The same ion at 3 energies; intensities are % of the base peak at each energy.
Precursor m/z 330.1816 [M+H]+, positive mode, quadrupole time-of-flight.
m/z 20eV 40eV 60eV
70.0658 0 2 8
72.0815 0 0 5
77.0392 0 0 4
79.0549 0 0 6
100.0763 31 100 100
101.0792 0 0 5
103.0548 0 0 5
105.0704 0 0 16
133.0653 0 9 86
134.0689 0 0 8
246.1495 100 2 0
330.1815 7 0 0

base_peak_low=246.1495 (C15H20NO2+); base_peak_high=100.0763 (C5H10NO+)
Q: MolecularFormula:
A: C18H23N3O3
Q: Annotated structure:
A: Cc1noc(C2COCCN2CCCc2ccc3c(c2)CCO3)n1
Q: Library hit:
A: 4-[3-(2,3-dihydro-1-benzofuran-5-yl)propyl]-3-(3-methyl-1,2,4-oxadiazol-5-yl)morpholine
